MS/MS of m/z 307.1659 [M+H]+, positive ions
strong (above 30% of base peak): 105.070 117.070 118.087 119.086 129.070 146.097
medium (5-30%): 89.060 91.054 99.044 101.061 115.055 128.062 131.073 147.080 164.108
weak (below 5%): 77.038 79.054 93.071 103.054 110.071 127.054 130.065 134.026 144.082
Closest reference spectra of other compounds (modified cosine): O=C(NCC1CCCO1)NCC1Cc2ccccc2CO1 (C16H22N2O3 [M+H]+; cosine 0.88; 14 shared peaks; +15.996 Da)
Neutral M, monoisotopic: 306.1580
Formulas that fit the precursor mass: C16H22N2O4 (+2.2 ppm), C17H23FN2S (+6.6 ppm), C9H19FN8O3 (+7.2 ppm); 24 CHNOPSFCl formulas within 10 ppm
From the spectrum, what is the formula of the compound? C16H22N2O4
Fragment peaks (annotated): 164.108 C10H14NO+, 147.080 C10H11O+, 146.097 C10H12N+, 129.070 C10H9+, 119.086 C9H11+, 118.087 C5H12NO2+, 117.070 C9H9+, 105.070 C8H9+
Any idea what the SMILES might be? c12ccccc1CC(CNC(=O)NCC1COCCO1)OC2
So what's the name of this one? 1-{[(3S)-3,4-dihydro-1H-2-benzopyran-3-yl]methyl}-3-[(1,4-dioxan-2-yl)methyl]urea
Instrument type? Bruker timsTOF Pro 2
CE: 40 eV
CCS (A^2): 172.2
